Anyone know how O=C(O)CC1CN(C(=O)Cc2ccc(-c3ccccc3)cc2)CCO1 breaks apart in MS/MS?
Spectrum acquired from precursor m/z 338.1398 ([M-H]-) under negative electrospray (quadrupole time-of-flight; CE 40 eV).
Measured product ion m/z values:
- abundant [above 30% of base peak]: 144.0664 [C6H10NO3-]	167.0867 [C13H11-]	193.0661 [C14H9O-]
- less abundant [5-30%]: 100.0766 [C5H10NO-]
- low abundance [below 5%]: 70.0654 [C4H8N-]
